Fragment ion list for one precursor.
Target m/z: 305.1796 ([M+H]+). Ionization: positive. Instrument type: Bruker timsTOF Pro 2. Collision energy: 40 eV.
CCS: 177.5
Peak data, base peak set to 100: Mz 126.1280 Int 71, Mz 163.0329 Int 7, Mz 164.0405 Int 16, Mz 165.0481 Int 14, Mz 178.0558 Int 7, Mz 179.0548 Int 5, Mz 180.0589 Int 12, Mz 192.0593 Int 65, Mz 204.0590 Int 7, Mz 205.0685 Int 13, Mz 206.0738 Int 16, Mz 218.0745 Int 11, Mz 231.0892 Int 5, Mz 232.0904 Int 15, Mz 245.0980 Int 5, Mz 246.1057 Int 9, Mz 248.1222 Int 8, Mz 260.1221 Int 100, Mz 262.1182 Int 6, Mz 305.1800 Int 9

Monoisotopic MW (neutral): 304.1722
Annotated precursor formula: C16H25N4S+
Which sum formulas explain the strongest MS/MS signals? 260.1221 C14H18N3S+, 232.0904 C12H14N3S+, 206.0738 C10H12N3S+, 205.0685 C10H11N3S+, 192.0593 C9H10N3S+, 165.0481 C8H9N2S+, 164.0405 C8H8N2S+, 126.1280 C8H16N+
Identify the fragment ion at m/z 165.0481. C8H9N2S+
Parent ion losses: C2H7N (dimethylamine or ethylamine) to 260.1221
Composition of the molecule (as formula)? C16H24N4S
Number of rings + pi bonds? 7
Notes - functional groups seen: tertiary amine; aniline nitrogen; piperidine; thiophene; pyrimidine
Inferred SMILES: CCc1cc2c(N3CCC(CN(C)C)CC3)ncnc2s1
